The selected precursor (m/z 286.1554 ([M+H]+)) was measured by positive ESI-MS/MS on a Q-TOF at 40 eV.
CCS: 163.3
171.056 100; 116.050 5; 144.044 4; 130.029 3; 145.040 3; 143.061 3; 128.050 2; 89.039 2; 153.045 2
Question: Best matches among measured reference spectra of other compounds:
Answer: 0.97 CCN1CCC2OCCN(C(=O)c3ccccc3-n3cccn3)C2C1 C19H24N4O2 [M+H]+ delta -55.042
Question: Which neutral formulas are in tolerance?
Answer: C16H19N3O2 (+1.4 ppm), C13H20FN3O3 (-2.6 ppm), C8H24ClN7S (-7.4 ppm); 22 CHNOPSFCl formulas within 10 ppm
Question: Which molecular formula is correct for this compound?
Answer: C16H19N3O2
Question: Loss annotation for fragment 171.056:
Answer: C6H13NO
Question: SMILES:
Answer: O=C(NCCC1CCCO1)c1ccccc1-n1cccn1
